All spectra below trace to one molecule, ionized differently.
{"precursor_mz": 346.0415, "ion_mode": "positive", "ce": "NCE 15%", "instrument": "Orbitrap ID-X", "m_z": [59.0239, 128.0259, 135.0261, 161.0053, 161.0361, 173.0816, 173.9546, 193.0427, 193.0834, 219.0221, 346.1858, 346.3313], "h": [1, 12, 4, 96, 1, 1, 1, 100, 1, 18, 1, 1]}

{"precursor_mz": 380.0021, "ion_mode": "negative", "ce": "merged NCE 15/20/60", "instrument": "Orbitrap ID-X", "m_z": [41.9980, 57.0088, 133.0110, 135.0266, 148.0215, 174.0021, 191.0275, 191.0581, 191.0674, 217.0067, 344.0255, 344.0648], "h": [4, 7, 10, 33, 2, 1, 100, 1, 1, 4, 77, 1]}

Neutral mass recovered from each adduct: 345.0342 from 346.0415 as [M+H]+; 345.0327 from 380.0021 as [M+Cl]-.
Anyone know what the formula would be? C16H12ClN3O2S. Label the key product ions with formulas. from the [M+H]+ precursor, 219.0221 C10H7N2O2S+; 193.0427 C9H9N2OS+; 161.0053 C9H5OS+; 135.0261 C8H7S+; 128.0259 C6H7ClN+. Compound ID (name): 2-(1-benzothien-3-ylcarbonyl)-N-(3-chlorophenyl)hydrazinecarboxamide. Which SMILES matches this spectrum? O=C(NNC(=O)c1csc2ccccc12)Nc1cccc(Cl)c1.
